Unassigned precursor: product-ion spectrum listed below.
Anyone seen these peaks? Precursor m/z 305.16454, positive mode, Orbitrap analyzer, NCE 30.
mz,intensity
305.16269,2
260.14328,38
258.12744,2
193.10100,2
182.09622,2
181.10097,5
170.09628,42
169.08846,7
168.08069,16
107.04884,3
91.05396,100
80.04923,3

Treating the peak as [M+H]+ leaves a neutral of 305.16454 - 1.0073 = 304.1573 Da.
For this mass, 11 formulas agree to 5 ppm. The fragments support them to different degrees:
C10H18F2N8O +0.3 ppm, 100%
C20H20N2O -1.0 ppm, 100%
C12H22ClFN6 -1.9 ppm, 53%
C13H17FN8 +4.1 ppm, 81%
C17H21FN2O2 -4.7 ppm, 81%
Equal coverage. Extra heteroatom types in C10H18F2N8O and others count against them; C20H20N2O stands (-1.0 ppm, RDBE 12).
Proposed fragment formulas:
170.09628 C12H12N+, loss of C8H9NO
169.08846 C12H11N+, loss of C8H10NO
168.08069 C12H10N+, loss of C8H11NO
91.05396 C7H7+, loss of C13H14N2O; benzyl/tropylium
The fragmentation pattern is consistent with c1ccn(C(Cc2ccccc2)C(=O)NCc2ccccc2)c1, formula C20H20N2O.
